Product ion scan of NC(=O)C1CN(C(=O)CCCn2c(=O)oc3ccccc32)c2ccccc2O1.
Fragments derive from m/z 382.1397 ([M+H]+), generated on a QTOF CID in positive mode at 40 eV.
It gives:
peak_mz = [77.0385, 104.0492, 134.0599, 136.0392, 148.0396, 160.0762, 176.0710, 179.0817, 204.0661]
intensity = [4, 2, 6, 16, 66, 15, 100, 2, 16]
Ion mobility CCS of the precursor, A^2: 185.3
